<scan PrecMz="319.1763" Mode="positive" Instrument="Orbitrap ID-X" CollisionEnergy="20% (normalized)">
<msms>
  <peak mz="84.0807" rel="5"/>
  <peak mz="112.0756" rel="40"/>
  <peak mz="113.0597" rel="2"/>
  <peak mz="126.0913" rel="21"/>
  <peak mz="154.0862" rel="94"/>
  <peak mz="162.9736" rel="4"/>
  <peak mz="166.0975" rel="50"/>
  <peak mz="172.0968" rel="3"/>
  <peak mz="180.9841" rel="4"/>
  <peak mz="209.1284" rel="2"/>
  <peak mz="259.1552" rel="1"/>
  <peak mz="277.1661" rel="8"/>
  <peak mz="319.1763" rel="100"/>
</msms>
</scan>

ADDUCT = [M+H]+
FORMULA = C16H22N4O3
SMILES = CC(=O)N1CCCC(C(=O)Nc2cc(C(=O)N(C)C)ccn2)C1
